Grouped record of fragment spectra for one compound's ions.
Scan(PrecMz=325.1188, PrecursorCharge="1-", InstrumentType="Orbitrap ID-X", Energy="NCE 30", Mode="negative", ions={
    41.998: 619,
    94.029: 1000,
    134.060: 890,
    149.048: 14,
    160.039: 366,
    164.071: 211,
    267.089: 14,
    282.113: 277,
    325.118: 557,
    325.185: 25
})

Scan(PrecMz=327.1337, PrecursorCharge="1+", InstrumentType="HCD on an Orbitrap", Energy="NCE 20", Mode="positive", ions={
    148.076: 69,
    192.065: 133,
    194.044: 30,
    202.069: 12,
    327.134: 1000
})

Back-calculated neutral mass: 326.1261 from 325.1188 as [M-H]-; 326.1264 from 327.1337 as [M+H]+.
1. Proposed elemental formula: C18H18N2O4
2. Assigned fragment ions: from the [M-H]- precursor, 164.071 C9H10NO2-; 160.039 C9H6NO2-; 134.060 C8H8NO-; 94.029 C5H4NO-; 41.998 CNO-
3. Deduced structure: COc1cc(=O)n2c(c1C(=O)Nc1ccc(C(C)=O)cc1)CCC2
